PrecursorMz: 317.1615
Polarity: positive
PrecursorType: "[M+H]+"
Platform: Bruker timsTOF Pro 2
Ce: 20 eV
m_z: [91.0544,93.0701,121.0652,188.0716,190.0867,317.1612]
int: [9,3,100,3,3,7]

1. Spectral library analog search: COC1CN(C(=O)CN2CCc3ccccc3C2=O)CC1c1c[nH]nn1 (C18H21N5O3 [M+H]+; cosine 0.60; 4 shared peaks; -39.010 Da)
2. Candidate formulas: C16H20N4O3 (+2.2 ppm), C12H24F3N2O2P (+4.7 ppm), C10H21N8O2P (+5.4 ppm), C11H18F2N8O (-9.3 ppm), C9H25N4O6P (+9.7 ppm); 36 CHNOPSFCl formulas within 10 ppm
3. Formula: C16H20N4O3
4. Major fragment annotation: 121.0652 C8H9O+, 91.0544 C7H7+
5. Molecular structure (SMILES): COc1ccccc1Cn1cc(C(=O)N2CCC(OC)C2)nn1
